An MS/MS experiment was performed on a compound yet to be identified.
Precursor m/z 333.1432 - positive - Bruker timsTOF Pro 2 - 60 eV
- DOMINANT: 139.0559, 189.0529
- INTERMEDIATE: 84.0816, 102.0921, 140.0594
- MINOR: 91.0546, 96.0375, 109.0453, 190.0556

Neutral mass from [M+H]+: 333.1432 - 1.0073 = 332.1359 Da.
Elemental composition C15H19F3N2O3 (+3.5 ppm, RDBE 6), picked from 62 formulas within 10 ppm.
Taking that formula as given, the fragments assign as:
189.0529 C9H8F3O+, loss of C6H12N2O2
102.0921 C5H12NO+, loss of C10H8F3NO2
84.0816 C5H10N+, loss of C10H10F3NO3
Structural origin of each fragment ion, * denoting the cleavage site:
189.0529 *C(c1ccc(OC)cc1)C(F)(F)F
102.0921 *N1CCCC1CO
84.0816 *CC1CCCN1*
Formula C15H19F3N2O3 - structure COc1ccc(C(NC(=O)N2CCCC2CO)C(F)(F)F)cc1.
Stereochemistry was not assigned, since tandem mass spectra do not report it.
